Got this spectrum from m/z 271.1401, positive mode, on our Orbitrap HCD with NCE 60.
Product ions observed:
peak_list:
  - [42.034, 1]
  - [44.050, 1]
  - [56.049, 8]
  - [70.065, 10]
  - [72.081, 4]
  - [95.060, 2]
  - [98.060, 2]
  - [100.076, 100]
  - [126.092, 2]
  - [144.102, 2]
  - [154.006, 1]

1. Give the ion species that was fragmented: [M+H]+
2. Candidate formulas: C11H18N4O4 (+0.1 ppm), C9H20F2N4OS (+0.9 ppm), C12H14N8 (-4.9 ppm); 6 CHNOPSFCl formulas within 5 ppm
3. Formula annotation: C11H18N4O4
4. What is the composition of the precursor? C11H19N4O4+
5. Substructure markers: 100.076 = methylene-morpholinium
6. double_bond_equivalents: 5
7. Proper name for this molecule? Morinidazole (R enantiomer)
8. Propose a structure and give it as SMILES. Cc1ncc([N+](=O)[O-])n1CC(O)CN1CCOCC1
